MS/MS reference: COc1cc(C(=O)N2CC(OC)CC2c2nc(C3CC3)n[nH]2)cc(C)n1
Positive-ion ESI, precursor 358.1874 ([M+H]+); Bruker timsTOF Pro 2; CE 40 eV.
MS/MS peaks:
abundant (above 30% of base peak): 122.0603 [C7H8NO+], 150.0556 [C8H8NO2+] | less abundant (5-30%): 160.0877 [C9H10N3+], 175.0986 [C9H11N4+], 191.0824 [C10H11N2O2+], 223.1087 [C11H15N2O3+], 358.1877 [C18H24N5O3+] | low abundance (below 5%): 81.0335 [C5H5O+], 98.0967, 124.0753 [C7H10NO+], 136.0874 [C7H10N3+], 152.0717 [C8H10NO2+], 207.1240 [C10H15N4O+]
Ion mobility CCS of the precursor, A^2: 187.8
